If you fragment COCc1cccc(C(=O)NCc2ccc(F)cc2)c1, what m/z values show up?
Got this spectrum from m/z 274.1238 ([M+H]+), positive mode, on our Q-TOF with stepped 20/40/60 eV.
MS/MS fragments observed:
(83.0293,0.13) (89.0386,0.03) [C7H5+] (109.0453,1.00) [C7H6F+] (149.0606,0.11) [C9H9O2+] (274.1243,0.07) [C16H17FNO2+]
Collision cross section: 167.1
